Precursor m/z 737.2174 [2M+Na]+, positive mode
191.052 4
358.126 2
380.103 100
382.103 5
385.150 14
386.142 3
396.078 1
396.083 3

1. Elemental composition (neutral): C18H19N3O3S
2. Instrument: Bruker timsTOF Pro 2
3. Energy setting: 40 eV
4. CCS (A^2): 257.9
